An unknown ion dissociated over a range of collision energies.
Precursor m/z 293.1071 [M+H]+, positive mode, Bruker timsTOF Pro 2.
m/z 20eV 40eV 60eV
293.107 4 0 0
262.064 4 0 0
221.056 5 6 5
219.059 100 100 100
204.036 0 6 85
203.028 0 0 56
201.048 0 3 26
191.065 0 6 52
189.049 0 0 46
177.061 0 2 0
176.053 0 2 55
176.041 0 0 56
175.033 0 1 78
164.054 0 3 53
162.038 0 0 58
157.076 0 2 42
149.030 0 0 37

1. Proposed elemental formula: C13H16N4O2S
2. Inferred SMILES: Cc1cc(C)nc(SC(C)C(=O)NC(=O)NC)c1C#N
